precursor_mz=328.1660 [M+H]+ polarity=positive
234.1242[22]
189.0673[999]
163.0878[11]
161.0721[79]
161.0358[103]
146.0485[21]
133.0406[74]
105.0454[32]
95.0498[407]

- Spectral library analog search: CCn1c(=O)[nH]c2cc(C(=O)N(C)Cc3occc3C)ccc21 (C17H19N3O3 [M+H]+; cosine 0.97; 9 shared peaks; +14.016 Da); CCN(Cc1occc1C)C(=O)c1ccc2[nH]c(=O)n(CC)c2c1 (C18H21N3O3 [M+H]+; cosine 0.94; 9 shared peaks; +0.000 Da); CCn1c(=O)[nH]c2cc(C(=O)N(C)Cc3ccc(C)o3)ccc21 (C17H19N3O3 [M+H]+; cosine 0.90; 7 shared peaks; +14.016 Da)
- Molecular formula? C18H21N3O3
- Which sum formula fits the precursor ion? C18H22N3O3+
- Annotate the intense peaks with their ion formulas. 189.0673 C10H9N2O2+, 161.0721 C9H9N2O+, 161.0358 C8H5N2O2+, 133.0406 C7H5N2O+, 95.0498 C6H7O+
- Annotation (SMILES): CCN(Cc1occc1C)C(=O)c1ccc2c(c1)[nH]c(=O)n2CC
- Which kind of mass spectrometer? Bruker timsTOF Pro 2
- CE: stepped 20/40/60 eV
- CCS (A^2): 181.9
